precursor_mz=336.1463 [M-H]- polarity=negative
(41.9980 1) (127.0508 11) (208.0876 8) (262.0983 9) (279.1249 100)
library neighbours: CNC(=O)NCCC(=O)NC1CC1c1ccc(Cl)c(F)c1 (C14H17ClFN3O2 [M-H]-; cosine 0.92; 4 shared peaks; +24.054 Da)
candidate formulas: C18H27NOS2 (+0.5 ppm), C18H19N5O2 (-0.9 ppm), C9H21FN9O2P (-1.2 ppm), C11H24F4N3O2P (-1.9 ppm); 18 CHNOPSFCl formulas within 5 ppm
formula: C18H19N5O2
groups: amide, urea, benzene ring, pyrazole
smiles: CNC(=O)NCCC(=O)Nc1ccc(-n2ncc3ccccc32)cc1
instrument: Orbitrap ID-X
collision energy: 20% (normalized)
